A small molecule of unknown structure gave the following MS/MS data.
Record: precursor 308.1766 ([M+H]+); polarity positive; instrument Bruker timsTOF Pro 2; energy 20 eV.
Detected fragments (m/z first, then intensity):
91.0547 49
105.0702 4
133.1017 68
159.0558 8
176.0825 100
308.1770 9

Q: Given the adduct [M+H]+, what is the neutral mass? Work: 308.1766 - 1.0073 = 307.1693 Da.
Q: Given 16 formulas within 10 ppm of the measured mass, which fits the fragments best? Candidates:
C16H22FN3O2 -0.9 ppm, 100%
C19H21N3O +2.8 ppm, 100%
C16H25N3OS -8.2 ppm, 100%
Tied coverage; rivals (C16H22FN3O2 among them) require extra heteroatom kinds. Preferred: C19H21N3O, +2.8 ppm, RDBE 11.
Main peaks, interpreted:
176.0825 C9H10N3O+, loss of C10H12
159.0558 C9H7N2O+, loss of C10H15N
133.1017 C10H13+, loss of C9H9N3O
105.0702 C8H9+, loss of C11H13N3O
91.0547 C7H7+, loss of C12H15N3O; benzyl/tropylium
Record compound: 2-{[(2-methyl-1-phenylpropyl)amino]methyl}-4H-pyrido[1,2-a]pyrimidin-4-one [C19H21N3O] CC(C)C(NCc1cc(=O)n2ccccc2n1)c1ccccc1
Stereoisomers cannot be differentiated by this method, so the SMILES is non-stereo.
